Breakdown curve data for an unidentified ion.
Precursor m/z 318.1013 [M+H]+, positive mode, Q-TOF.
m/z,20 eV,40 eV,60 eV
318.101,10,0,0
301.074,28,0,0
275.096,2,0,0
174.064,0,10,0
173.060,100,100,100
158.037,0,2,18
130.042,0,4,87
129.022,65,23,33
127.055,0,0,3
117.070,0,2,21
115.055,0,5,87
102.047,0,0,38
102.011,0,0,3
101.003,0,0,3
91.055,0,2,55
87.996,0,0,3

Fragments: 301.074 C16H14ClN2O2+; 173.060 C11H9O2+; 129.022 C5H6ClN2+; 117.070 C9H9+; 115.055 C9H7+; 102.047 C8H6+; 91.055 C7H7+
Formula: C16H16ClN3O2
Name: N-[(4-chloro-1-methyl-1H-pyrazol-3-yl)methyl]-5-ethyl-1-benzofuran-3-carboxamide
Smiles: CCc1ccc2occ(C(=O)NCc3nn(C)cc3Cl)c2c1
